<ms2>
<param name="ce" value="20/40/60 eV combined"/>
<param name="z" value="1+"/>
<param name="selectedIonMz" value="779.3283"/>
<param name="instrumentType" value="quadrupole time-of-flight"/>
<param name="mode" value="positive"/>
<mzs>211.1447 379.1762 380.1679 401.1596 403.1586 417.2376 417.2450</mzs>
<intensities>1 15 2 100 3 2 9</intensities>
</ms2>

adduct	[2M+Na]+
formula	C21H22N4O3
smiles	COC1CC(c2nnc(C)o2)N(C(=O)c2cc(C3CC3)nc3ccccc23)C1
